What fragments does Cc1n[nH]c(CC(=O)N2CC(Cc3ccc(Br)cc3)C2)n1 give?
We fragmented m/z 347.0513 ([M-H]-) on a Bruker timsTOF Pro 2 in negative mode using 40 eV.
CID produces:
dominant [>30%]:
122.036
intermediate [5-30%]:
78.919, 94.041, 96.056
minor [<5%]:
95.049
